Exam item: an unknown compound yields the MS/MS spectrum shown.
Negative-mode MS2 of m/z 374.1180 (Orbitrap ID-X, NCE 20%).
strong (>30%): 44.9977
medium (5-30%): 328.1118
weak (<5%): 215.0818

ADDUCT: [M+HCOO]-
NEUTRAL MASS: 329.1198
PRECURSOR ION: C18H20N3O4S-
FRAGMENTS: 328.1118 C17H18N3O2S-
NEUTRAL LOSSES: CH2O2 (formic acid from the adduct) to 328.1118
FORMULA: C17H19N3O2S
RDBE: 10
GROUPS: alcohol, urea, benzene ring, indole, thiophene
SMILES: Cn1cc(C(O)CNC(=O)NCc2cccs2)c2ccccc21
